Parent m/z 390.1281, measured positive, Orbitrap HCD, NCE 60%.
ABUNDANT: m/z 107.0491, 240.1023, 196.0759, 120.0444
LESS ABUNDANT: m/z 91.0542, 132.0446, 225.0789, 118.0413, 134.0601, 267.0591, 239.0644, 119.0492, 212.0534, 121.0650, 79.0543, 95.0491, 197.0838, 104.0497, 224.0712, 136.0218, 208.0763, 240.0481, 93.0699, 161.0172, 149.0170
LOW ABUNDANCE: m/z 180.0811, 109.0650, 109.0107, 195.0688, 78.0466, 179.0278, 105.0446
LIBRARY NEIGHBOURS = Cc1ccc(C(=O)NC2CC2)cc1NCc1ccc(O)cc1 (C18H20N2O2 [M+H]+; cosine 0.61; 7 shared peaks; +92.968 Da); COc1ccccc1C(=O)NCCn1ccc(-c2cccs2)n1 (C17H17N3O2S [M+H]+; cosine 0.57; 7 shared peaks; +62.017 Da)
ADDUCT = [M+H]+
FORMULA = C22H19N3O2S
FRAGMENTS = 267.0591 C15H11N2OS+, 107.0491 C7H7O+, 91.0542 C7H7+
SMILES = N(c1ccccc1)=c1nc(-c2ccccc2OC)n(-c2ccccc2OC)s1
